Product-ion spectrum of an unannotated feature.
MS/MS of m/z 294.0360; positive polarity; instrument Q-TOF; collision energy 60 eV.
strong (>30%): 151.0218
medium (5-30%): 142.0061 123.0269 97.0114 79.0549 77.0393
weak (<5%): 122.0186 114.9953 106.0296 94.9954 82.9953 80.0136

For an [M+H]+ ion, the uncharged species has mass 294.0360 - 1.0073 = 293.0287 Da.
formula_candidates=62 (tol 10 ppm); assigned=C14H12ClNO2S; error=+3.4 ppm; rdbe=9
Main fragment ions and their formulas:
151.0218 C8H7OS+, loss of C6H6ClNO
142.0061 C6H5ClNO+, loss of C8H8OS
123.0269 C7H7S+, loss of C7H6ClNO2
97.0114 C5H5S+, loss of C9H8ClNO2
77.0393 C6H5+, loss of C8H8ClNO2S; phenyl
Structural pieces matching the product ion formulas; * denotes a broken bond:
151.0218 *C(=O)c1cc2c(s1)CCC2
142.0061 *Nc1ccc(O)c(Cl)c1
123.0269 *c1cc2c(s1)CCC2
Record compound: N-(3-chloro-4-hydroxyphenyl)-4H,5H,6H-cyclopenta[b]thiophene-2-carboxamide [C14H12ClNO2S] c1(NC(=O)c2cc3c(s2)CCC3)ccc(O)c(Cl)c1
